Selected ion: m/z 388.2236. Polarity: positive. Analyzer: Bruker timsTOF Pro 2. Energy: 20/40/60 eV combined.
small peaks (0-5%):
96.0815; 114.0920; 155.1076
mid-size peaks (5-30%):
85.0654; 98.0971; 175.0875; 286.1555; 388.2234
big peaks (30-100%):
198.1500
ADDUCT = [M+H]+
NEUTRAL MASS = 387.2158
PRECURSOR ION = C21H30N3O4+
FRAGMENTS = 198.1500 C11H20NO2+; 175.0875 C10H11N2O+; 85.0654 C5H9O+
FORMULA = C21H29N3O4
RDBE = 9
GROUPS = methoxy, tertiary amine, benzene ring, piperidine
SMILES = COc1cc(-c2noc(CN3CCC(OCC4CCCO4)CC3)n2)ccc1C
